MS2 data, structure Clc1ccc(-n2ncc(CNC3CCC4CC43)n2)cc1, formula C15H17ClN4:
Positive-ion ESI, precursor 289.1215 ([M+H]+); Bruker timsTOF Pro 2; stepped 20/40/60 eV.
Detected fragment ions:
s (above 30% of base peak):
79.0549, 81.0705, 192.0328
m (5-30%):
77.0393, 102.0469, 137.0157, 209.0595, 289.1222
CCS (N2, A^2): 175.6
